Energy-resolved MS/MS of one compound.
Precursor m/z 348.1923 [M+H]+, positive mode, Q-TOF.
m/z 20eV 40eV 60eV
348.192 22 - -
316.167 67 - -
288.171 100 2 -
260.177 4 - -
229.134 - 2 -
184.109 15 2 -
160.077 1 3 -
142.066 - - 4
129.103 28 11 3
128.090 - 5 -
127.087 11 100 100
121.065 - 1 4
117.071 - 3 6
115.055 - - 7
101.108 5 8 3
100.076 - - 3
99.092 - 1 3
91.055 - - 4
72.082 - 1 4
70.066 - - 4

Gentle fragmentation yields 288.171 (C16H22N3O2+) as the main ion, while stronger fragmentation makes 127.087 (C6H11N2O+) the main ion.
{"formula": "C18H25N3O4", "name": "methyl 3-[(3,4-dimethyl-5-oxopiperazine-1-carbonyl)amino]-2-methyl-2-phenylpropanoate", "smiles": "COC(=O)C(C)(CNC(=O)N1CC(=O)N(C)C(C)C1)c1ccccc1"}
